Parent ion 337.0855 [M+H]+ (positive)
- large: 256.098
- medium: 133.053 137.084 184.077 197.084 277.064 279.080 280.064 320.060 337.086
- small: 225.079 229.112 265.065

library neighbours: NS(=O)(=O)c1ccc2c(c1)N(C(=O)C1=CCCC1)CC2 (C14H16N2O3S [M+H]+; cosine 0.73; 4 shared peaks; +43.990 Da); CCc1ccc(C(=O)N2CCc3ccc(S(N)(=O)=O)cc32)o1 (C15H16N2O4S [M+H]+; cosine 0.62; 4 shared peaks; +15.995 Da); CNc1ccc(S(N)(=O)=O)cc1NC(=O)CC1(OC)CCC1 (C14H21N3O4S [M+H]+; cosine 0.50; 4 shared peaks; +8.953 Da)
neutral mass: 336.0780
formula: C15H16N2O5S
fragments: 320.060 C15H14NO5S+, 280.064 C13H14NO4S+, 277.064 C13H13N2O3S+, 256.098 C15H14NO3+, 184.077 C12H10NO+
neutral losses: H3N (ammonia) to 320.060
name: 2-methoxy-N-[4-(4-sulfamoylphenoxy)phenyl]acetamide
smiles: COCC(=O)Nc1ccc(Oc2ccc(S(N)(=O)=O)cc2)cc1
instrument: Bruker timsTOF Pro 2
collision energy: 20 eV
ccs: 190.0
